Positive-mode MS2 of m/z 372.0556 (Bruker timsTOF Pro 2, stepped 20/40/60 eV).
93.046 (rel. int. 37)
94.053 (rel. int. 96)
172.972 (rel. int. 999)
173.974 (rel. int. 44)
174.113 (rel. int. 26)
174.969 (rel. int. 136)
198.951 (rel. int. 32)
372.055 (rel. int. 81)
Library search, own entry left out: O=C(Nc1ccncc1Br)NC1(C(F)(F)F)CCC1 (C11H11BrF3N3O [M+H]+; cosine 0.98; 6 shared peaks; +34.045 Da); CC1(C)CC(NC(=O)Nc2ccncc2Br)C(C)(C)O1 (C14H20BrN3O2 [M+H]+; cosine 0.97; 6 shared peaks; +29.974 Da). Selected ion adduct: [M+H]+. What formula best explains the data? C14H18BrN3O4. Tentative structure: COC(=O)CC1(NC(=O)Nc2ccncc2Br)CCOCC1.
